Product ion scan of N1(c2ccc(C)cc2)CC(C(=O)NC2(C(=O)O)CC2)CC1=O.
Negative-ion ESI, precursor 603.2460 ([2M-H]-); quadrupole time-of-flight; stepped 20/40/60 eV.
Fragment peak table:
MZ <- c(100.0399, 138.0560, 150.0562, 182.0458, 194.0448, 301.1193)
height <- c(3, 22, 3, 5, 5, 100)
annotation <- c("C4H6NO2-", "C7H8NO2-", "C8H8NO2-", "C8H8NO4-", "C9H8NO4-", "C16H17N2O4-")
CCS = 241.3
